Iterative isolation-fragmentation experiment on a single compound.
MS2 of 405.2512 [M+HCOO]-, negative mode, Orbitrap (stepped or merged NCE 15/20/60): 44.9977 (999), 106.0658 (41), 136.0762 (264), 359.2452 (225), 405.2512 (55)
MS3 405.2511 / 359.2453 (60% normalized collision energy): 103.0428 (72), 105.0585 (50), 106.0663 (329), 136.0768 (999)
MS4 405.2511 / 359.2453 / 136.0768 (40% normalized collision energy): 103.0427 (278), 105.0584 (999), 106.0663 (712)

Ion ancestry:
C21H33N4O4-, minus CH2O2 gives C20H31N4O2-, minus C12H21N3O gives C8H10NO-
{"formula": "C20H32N4O2", "smiles": "COCc1cccc(NC(=O)NC2CCN(C3CCN(C)CC3)CC2)c1"}
